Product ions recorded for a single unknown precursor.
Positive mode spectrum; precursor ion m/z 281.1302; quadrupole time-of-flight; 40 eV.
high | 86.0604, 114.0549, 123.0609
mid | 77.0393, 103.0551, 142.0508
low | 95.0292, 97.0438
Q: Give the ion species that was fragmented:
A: [M+H]+
Q: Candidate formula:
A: C14H17FN2O3
Q: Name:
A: N-[(3-fluoro-4-methylphenyl)methyl]-2-(3-oxomorpholin-4-yl)acetamide
Q: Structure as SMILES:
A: Cc1ccc(CNC(=O)CN2CCOCC2=O)cc1F
